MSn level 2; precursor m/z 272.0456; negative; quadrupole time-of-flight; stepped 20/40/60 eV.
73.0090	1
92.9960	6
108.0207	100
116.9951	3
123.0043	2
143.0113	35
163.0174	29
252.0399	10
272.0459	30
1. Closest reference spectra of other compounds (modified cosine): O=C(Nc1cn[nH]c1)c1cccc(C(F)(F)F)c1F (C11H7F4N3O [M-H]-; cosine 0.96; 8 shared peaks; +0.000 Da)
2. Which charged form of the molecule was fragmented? [M-H]-
3. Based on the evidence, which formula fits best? C11H7F4N3O
4. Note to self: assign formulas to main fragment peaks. 252.0399 C11H5F3N3O-; 163.0174 C7H3F4-; 143.0113 C7H2F3-; 108.0207 C4H2N3O-
5. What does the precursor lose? FH (hydrogen fluoride) to 252.0399
6. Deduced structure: O=C(Nc1cc[nH]n1)c1cccc(C(F)(F)F)c1F
